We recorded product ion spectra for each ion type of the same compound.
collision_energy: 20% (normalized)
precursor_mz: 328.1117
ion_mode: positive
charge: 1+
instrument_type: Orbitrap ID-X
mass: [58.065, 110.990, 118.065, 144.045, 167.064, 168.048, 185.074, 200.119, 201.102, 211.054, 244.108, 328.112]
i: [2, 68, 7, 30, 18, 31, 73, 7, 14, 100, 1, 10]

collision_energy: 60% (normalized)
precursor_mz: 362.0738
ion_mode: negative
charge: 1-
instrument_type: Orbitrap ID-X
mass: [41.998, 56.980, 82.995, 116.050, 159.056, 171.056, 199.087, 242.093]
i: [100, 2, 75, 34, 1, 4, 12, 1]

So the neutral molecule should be 327.1044 from 328.1117 as [M+H]+, 327.1044 from 362.0738 as [M+Cl]-.
What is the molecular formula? C17H17N3O2S. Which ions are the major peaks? from the [M+H]+ precursor, 211.054 C9H11N2O2S+; 185.074 C8H13N2OS+; 168.048 C8H10NOS+; 144.045 C9H6NO+; 110.990 C5H3OS+. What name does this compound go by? N-{3-[(thiophen-2-ylcarbonyl)amino]propyl}-1H-indole-2-carboxamide. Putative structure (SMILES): O=C(NCCCNC(=O)c1cccs1)c1cc2ccccc2[nH]1.
